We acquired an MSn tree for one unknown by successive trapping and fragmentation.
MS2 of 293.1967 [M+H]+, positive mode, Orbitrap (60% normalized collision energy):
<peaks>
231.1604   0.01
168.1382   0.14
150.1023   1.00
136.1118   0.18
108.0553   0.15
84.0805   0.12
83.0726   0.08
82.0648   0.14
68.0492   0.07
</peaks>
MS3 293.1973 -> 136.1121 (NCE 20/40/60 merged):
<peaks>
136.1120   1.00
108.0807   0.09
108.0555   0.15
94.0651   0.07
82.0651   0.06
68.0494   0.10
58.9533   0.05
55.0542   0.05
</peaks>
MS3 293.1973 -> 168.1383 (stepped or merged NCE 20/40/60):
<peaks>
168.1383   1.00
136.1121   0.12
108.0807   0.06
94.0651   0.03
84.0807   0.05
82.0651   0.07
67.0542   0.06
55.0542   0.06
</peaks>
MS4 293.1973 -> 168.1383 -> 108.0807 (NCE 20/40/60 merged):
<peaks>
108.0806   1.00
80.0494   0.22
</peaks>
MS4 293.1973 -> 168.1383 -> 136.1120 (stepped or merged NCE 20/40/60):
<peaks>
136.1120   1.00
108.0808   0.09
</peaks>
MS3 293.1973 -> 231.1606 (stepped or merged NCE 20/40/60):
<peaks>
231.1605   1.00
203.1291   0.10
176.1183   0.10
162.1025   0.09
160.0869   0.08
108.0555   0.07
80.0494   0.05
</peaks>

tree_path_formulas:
C15H25N4O2+ -(C6H11N3O2)-> C9H14N+
C15H25N4O2+ -(C5H7N3O)-> C10H18NO+ -(C3H8O)-> C7H10N+
C15H25N4O2+ -(C5H7N3O)-> C10H18NO+ -(CH4O)-> C9H14N+
C15H25N4O2+ -(C2H6O2)-> C13H19N4+
Question: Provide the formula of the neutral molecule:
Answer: C15H24N4O2
Question: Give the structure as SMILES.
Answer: COC1CCCN(C2CCCN(c3cnn(C)c3)C2=O)C1
